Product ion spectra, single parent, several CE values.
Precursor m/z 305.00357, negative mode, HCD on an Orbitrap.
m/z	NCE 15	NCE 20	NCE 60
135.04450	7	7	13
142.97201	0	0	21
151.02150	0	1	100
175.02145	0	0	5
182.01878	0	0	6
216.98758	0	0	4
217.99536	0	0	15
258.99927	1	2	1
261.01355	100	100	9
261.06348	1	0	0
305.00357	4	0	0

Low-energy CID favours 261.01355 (C14H10ClOS-), whereas high-energy CID favours 151.02150 (C8H7OS-).
1. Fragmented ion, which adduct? [M-H]-
2. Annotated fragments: 261.01355 C14H10ClOS-; 217.99536 C12H7ClS-; 151.02150 C8H7OS-; 142.97201 C6H4ClS-
3. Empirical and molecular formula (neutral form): C15H11ClO3S
4. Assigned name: 2-[(4-acetylphenyl)sulfanyl]-5-chlorobenzoic acid
5. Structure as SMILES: CC(=O)c1ccc(Sc2ccc(Cl)cc2C(=O)O)cc1
